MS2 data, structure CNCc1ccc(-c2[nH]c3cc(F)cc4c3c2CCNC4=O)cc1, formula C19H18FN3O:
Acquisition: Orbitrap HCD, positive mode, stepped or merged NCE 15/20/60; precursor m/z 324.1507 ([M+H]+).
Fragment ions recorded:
mz,intensity
221.0648,6
235.0804,21
236.0881,70
248.0882,3
264.0830,7
293.1082,100
